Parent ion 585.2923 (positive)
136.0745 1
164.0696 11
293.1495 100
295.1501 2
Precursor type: [2M+H]+. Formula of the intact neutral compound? C15H20N2O4. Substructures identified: carboxylic acid; amide; pyridine; pyrrolidine. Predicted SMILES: CC(C)c1cc(C(=O)N2CC(C)C(C(=O)O)C2)cc(O)n1. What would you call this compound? rac-(3R,4R)-1-[2-hydroxy-6-(propan-2-yl)pyridine-4-carbonyl]-4-methylpyrrolidine-3-carboxylic acid. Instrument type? Bruker timsTOF Pro 2. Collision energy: stepped 20/40/60 eV. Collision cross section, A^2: 241.4.
